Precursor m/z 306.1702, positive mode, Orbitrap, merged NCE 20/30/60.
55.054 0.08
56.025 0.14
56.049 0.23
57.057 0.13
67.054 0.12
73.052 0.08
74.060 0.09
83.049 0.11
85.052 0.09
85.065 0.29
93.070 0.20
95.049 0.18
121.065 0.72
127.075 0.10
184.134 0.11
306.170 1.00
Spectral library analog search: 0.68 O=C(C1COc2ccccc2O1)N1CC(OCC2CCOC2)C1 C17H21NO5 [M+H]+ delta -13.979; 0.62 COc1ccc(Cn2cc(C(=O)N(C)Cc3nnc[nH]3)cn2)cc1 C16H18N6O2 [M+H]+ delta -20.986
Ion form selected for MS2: [M+H]+
Monoisotopic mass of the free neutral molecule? 305.1627
Proposed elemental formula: C17H23NO4
Output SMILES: CC(Oc1ccccc1)C(=O)N1CC(OCC2CCOC2)C1
